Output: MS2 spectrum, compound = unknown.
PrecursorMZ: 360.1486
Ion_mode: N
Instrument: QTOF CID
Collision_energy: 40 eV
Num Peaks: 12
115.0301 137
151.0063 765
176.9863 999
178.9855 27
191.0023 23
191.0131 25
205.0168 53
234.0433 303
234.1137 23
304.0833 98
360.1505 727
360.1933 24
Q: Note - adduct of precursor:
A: [M-H]-
Q: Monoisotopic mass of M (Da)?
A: 361.1557
Q: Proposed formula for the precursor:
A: C19H23ClN3O2-
Q: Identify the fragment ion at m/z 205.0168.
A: C10H6ClN2O-
Q: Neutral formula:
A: C19H24ClN3O2
Q: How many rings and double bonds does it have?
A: 9
Q: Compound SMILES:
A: N(C(=O)CCN1CC(C)(C)C1C1CCCO1)c1ccc(C#N)c(Cl)c1
